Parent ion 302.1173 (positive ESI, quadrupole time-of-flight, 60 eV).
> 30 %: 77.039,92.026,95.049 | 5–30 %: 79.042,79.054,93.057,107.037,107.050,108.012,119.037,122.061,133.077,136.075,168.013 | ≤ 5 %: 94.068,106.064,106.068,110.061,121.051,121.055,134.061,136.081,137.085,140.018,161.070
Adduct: [M+H]+
Candidate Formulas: C12H19N3O4S (+1.3 ppm), C14H21Cl2N3 (-4.1 ppm), C10H16FN7OS (-6.9 ppm), C16H11N7 (+8.1 ppm); 44 CHNOPSFCl formulas within 10 ppm
Formula: C12H19N3O4S
Diagnostic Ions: 77.039 = phenyl
Smiles: COc1cccc(NC(=O)CN(C)S(=O)(=O)N(C)C)c1
